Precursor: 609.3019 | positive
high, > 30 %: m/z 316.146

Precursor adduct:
[2M+Na]+
MolecularFormula:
C15H23N3OS
Proposed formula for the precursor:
C30H46N6NaO2S2+
Fragmentation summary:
316.146 C15H23N3NaOS+
Rings/DBs:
6
Instrument:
Bruker timsTOF Pro 2
Which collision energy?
20 eV
CCS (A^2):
250.6
